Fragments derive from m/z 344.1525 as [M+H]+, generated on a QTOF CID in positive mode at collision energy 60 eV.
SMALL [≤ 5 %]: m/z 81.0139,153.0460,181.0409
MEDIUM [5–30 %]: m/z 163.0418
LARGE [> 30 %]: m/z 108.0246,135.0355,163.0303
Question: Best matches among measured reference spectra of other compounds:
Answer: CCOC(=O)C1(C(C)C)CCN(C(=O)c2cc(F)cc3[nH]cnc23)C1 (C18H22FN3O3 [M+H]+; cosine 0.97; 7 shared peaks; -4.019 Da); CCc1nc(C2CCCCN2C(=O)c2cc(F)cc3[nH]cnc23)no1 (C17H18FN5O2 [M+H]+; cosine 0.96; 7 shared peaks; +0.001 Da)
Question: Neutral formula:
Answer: C17H18FN5O2
Question: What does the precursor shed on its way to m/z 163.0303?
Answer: C9H15N3O
Question: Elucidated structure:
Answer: CC(C)c1nc(C2CCCN2C(=O)c2cc(F)cc3[nH]cnc23)no1
